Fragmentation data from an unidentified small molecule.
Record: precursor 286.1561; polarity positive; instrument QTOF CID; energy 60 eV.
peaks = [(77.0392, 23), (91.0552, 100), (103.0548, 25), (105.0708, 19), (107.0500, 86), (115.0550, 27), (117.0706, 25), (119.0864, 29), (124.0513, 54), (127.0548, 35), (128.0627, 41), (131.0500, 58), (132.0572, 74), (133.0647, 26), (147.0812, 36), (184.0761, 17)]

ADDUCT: [M+H]+
PRECURSOR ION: C16H20N3O2+
FORMULA: C16H19N3O2
SMILES: CCOc1cc(N2CCc3ccc(O)cc3CC2)ncn1
NAME: 3-(6-ethoxypyrimidin-4-yl)-2,3,4,5-tetrahydro-1H-3-benzazepin-7-ol
